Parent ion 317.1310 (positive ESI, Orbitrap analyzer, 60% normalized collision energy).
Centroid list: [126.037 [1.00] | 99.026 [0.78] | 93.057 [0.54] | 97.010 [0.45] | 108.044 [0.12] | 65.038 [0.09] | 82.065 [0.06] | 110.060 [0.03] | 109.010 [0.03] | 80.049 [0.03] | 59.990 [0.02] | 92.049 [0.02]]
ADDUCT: [M+H-H2O]+
PRECURSOR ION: C17H21N2O2S+
FORMULA: C17H22N2O3S
SMILES: CCCCOc1ccc(NC(=O)NCC(O)c2cccs2)cc1
